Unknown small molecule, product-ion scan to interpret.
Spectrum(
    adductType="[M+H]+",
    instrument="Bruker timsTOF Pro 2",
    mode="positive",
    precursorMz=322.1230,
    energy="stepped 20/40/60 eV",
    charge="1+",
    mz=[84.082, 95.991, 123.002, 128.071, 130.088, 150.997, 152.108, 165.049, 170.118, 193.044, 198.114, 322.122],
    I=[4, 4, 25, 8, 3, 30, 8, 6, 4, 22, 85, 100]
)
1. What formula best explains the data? C15H19N3O3S
2. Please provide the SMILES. n1oc(CCCN2CCCC(C(=O)O)C2)nc1-c1cccs1
3. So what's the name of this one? 1-{3-[3-(thiophen-2-yl)-1,2,4-oxadiazol-5-yl]propyl}piperidine-3-carboxylic acid
